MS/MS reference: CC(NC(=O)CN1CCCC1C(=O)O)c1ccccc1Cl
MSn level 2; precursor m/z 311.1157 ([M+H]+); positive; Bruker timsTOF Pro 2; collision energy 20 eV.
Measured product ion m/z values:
Ion m/z	Abundance	Ion
100.076	0.084	C5H10NO+
127.087	0.083	C6H11N2O+
128.071	1.000	C6H10NO2+
139.031	0.155	C8H8Cl+
173.093	0.140	C7H13N2O3+
265.111	1.000	C14H18ClN2O+
311.116	0.508	C15H20ClN2O3+
CCS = 173.4
